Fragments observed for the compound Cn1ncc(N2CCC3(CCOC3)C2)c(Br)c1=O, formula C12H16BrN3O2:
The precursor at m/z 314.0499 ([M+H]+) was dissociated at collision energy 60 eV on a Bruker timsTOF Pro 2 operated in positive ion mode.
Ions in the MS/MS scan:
77.040;0.04
81.045;0.05
109.040;0.03
109.063;0.03
110.048;0.15
132.082;0.03
136.052;0.04
150.066;0.04
158.060;0.03
159.940;0.03
187.957;0.03
188.966;0.05
203.976;0.04
204.113;0.04
215.977;1.00
